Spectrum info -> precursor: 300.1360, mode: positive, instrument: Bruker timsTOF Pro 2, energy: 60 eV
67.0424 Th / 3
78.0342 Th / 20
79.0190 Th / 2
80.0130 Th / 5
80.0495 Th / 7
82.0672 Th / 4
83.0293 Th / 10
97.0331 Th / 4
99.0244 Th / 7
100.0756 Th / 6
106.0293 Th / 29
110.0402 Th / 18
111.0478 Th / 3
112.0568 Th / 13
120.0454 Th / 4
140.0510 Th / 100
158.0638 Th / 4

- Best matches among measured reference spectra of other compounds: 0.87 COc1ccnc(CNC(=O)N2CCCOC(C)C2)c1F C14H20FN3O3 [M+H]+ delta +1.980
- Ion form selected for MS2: [M+H]+
- Molecular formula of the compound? C13H18FN3O4
- The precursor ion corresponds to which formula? C13H19FN3O4+
- Neutral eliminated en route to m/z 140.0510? C6H12N2O3
- Degree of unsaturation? 6
- Please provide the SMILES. COc1ccnc(CNC(=O)N2CC(O)CC2CO)c1F
- What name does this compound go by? N-[(3-fluoro-4-methoxypyridin-2-yl)methyl]-4-hydroxy-2-(hydroxymethyl)pyrrolidine-1-carboxamide
